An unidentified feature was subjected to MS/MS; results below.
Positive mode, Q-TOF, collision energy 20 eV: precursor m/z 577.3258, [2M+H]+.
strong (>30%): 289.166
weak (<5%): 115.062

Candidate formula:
C15H20N4O2
What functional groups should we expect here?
amide, benzene ring
Translate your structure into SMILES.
CC(C)CC(C(=O)NCc1n[nH]c(=O)[nH]1)c1ccccc1
